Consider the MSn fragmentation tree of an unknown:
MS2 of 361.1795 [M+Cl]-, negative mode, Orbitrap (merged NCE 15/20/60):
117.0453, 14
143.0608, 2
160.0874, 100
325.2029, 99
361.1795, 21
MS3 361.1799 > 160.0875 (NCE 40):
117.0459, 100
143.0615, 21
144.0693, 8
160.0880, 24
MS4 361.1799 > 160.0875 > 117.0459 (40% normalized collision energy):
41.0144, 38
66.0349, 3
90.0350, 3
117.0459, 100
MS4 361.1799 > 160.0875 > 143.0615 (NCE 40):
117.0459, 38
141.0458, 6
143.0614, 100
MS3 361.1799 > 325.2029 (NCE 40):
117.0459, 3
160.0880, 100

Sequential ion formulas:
C19H26ClN4O- -(C10H16ClNO)-> C9H10N3- -(C2H5N)-> C7H5N2-
C19H26ClN4O- -(C10H16ClNO)-> C9H10N3- -(H3N)-> C9H7N2-
C19H26ClN4O- -(ClH)-> C19H25N4O-
Elemental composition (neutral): C19H26N4O
SMILES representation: CC(NC(=O)NC1CCC2CCCC2C1)c1nc2ccccc2[nH]1
